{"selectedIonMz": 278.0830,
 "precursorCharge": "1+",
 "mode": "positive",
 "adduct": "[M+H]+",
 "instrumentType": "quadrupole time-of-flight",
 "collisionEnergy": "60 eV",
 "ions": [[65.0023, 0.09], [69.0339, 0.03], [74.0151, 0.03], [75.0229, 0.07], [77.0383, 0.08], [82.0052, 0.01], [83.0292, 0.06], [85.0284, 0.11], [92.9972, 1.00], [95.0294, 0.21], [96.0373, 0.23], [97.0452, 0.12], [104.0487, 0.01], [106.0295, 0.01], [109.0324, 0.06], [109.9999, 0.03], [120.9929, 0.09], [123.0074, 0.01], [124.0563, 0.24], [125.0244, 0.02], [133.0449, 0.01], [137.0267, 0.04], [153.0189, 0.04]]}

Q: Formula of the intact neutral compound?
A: C14H12FNO4
Q: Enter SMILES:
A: COC(=O)c1coc(C(=O)N(C)c2ccc(F)cc2)c1
